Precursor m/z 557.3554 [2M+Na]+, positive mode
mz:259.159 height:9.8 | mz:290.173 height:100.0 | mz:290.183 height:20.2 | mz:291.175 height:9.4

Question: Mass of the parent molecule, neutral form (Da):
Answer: 267.1834
Question: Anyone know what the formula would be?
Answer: C15H25NO3
Question: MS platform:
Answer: Bruker timsTOF Pro 2
Question: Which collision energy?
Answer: 60 eV
Question: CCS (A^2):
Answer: 250.8
